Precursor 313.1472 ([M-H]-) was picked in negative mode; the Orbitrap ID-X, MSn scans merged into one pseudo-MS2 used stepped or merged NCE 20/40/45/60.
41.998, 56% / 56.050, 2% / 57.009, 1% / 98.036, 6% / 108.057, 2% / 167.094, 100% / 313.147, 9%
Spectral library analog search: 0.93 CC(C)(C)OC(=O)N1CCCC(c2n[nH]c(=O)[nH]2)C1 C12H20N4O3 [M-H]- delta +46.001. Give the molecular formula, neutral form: C14H20F2N4O2. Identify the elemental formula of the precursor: C14H19F2N4O2-. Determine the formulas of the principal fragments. 167.094 C7H11N4O-, 98.036 C3H4N3O-, 41.998 CNO-. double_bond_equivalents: 6. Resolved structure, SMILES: O=C(C1CCC(F)(F)CC1)N1CCCC(c2nc(=O)[nH][nH]2)C1. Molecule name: 5-[1-(4,4-difluorocyclohexanecarbonyl)piperidin-3-yl]-2,3-dihydro-1H-1,2,4-triazol-3-one.
